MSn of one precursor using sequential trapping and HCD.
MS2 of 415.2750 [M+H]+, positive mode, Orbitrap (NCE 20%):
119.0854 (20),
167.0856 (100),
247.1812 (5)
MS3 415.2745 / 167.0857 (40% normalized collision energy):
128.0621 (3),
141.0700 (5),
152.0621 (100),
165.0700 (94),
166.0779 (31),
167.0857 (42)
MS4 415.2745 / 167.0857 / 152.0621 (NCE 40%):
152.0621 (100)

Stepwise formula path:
C28H35N2O+, minus C15H24N2O gives C13H11+, minus CH3 gives C12H8+
What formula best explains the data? C28H34N2O. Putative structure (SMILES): c1ccc(CCCN2CCN(CCOC(c3ccccc3)c3ccccc3)CC2)cc1.
